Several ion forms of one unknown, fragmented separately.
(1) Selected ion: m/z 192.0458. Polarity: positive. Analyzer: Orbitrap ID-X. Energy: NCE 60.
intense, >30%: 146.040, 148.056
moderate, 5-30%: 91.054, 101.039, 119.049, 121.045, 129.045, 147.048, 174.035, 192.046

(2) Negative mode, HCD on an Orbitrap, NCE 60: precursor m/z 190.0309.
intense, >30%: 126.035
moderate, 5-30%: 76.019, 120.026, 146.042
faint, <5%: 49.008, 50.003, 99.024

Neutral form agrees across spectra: 191.0385 from 192.0458 as [M+H]+, 191.0382 from 190.0309 as [M-H]-.
1. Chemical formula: C10H6FNO2
2. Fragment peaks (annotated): from the [M-H]- precursor, 146.042 C9H5FN-, 126.035 C9H4N-
3. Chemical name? 6-fluoroisoquinoline-8-carboxylic acid
4. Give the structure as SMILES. c1(F)cc(C(=O)O)c2cnccc2c1
